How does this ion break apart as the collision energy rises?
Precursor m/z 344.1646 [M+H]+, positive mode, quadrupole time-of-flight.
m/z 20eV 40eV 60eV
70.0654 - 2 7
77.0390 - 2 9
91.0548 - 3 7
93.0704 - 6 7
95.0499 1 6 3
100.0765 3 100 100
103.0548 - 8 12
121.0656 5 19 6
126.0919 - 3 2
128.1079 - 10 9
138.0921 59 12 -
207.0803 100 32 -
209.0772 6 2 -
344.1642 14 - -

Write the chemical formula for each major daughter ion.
138.0921 C8H12NO+, 128.1079 C7H14NO+, 121.0656 C8H9O+, 103.0548 C8H7+, 100.0765 C5H10NO+
Formula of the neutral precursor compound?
C15H25N3O4S
Translate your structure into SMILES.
CC(CN1CCOCC1)NS(=O)(=O)N1CCCC1c1ccco1
